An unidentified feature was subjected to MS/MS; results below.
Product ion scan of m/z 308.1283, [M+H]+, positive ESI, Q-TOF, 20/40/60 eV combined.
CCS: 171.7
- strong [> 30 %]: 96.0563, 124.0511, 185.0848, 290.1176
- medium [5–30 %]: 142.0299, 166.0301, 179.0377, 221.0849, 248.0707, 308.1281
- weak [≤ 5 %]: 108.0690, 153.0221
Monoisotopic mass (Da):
307.1200
Report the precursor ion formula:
C14H19ClN5O+
Base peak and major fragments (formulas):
290.1176 C14H17ClN5+; 248.0707 C11H11ClN5+; 221.0849 C12H14ClN2+; 185.0848 C9H14ClN2+; 179.0377 C9H8ClN2+; 142.0299 C9H4NO+; 124.0511 C5H6N3O+; 96.0563 C4H6N3+
Which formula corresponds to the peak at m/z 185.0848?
C9H14ClN2+
Which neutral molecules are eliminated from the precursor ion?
H2O (water) to 290.1176
Identify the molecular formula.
C14H18ClN5O
What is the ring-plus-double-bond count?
8
What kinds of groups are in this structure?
amide, aniline nitrogen, benzene ring, aryl chloride
Any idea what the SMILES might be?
C(=O)(CCc1nnc[nH]1)Nc1cc(Cl)ccc1NCCC
